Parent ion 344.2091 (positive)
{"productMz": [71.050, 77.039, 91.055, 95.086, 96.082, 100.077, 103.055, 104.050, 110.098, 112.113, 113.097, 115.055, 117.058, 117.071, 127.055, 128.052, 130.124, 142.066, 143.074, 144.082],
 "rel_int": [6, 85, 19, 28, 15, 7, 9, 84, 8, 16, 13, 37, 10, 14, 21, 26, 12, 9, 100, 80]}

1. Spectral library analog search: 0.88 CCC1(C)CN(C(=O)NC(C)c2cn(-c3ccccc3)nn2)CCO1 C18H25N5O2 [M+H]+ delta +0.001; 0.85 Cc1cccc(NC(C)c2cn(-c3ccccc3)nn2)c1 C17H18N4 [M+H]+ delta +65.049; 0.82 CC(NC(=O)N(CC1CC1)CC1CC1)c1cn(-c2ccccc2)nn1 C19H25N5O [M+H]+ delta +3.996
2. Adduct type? [M+H]+
3. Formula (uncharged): C18H25N5O2
4. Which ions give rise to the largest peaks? 104.050 C7H6N+; 95.086 C7H11+; 77.039 C6H5+
5. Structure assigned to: 2-ethyl-2-(hydroxymethyl)-N-[1-(1-phenyl-1H-1,2,3-triazol-4-yl)ethyl]pyrrolidine-1-carboxamide
6. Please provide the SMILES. C1CCN(C(=O)NC(C)c2cn(-c3ccccc3)nn2)C1(CC)CO
7. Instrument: Bruker timsTOF Pro 2
8. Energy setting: 60 eV
9. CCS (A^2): 185.9
